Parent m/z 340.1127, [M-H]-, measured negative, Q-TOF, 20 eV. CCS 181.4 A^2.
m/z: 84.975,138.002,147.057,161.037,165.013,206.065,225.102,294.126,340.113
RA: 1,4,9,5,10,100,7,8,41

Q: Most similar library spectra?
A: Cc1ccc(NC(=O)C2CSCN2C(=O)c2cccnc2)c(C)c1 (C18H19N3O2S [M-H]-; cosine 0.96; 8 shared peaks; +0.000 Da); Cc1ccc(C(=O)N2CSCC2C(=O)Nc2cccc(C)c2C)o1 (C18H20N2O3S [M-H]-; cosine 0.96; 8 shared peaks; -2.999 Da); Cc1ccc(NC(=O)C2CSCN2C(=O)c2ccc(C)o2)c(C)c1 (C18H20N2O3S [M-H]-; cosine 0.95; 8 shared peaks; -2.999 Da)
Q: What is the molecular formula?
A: C18H19N3O2S
Q: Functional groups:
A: amide, thioether, benzene ring, pyridine
Q: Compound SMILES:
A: Cc1cccc(NC(=O)C2CSCN2C(=O)c2ccncc2)c1C
Q: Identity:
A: N-(2,3-dimethylphenyl)-3-(pyridine-4-carbonyl)-1,3-thiazolidine-4-carboxamide
